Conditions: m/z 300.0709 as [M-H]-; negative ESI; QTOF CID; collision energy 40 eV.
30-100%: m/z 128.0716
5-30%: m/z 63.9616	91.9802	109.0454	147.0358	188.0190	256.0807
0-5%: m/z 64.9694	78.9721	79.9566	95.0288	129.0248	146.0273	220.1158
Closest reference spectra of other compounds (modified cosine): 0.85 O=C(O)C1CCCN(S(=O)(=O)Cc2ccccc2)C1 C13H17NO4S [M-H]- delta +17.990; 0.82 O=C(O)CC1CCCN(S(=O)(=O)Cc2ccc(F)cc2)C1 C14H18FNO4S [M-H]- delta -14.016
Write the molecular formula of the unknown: C13H16FNO4S
Product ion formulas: 256.0807 C12H15FNO2S-; 188.0190 C7H7FNO2S-; 128.0716 C6H10NO2-; 91.9802 CH2NO2S-; 63.9616 O2S-
Compute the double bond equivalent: 6
Inferred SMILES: O=C(O)C1CCCN(S(=O)(=O)Cc2cccc(F)c2)C1
Identified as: (3R)-1-[(3-fluorophenyl)methanesulfonyl]piperidine-3-carboxylic acid
